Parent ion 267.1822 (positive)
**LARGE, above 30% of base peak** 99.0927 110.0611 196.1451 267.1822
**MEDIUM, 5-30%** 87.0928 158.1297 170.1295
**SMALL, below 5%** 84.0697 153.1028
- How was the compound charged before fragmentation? [M+H]+
- Determine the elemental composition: C13H22N4O2
- Formula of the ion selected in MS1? C13H23N4O2+
- Note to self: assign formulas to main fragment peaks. 196.1451 C10H18N3O+, 170.1295 C8H16N3O+, 158.1297 C7H16N3O+, 153.1028 C8H13N2O+, 110.0611 C6H8NO+, 99.0927 C5H11N2+, 87.0928 C4H11N2+
- Predicted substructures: amide, secondary amine, tertiary amine, piperazine
- Structure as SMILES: CNCC(=O)N1CCN(Cc2nc(C)c(C)o2)CC1
- Instrument: Bruker timsTOF Pro 2
- Collision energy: 20/40/60 eV combined
- Collision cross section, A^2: 158.6
